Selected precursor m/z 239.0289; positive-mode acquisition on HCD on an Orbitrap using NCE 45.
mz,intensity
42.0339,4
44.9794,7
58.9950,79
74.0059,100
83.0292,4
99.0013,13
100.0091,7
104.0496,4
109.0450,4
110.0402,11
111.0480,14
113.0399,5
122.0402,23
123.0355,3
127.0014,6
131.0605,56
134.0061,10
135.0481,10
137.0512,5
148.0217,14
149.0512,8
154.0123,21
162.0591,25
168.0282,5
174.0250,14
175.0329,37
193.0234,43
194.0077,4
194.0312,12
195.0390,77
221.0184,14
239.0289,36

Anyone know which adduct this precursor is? [M+H]+. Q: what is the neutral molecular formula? C10H7FN2O2S. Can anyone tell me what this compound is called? 2-fluoro-4-[(1,3-thiazol-2-yl)amino]benzoic acid. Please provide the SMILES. O=C(O)c1ccc(Nc2nccs2)cc1F.
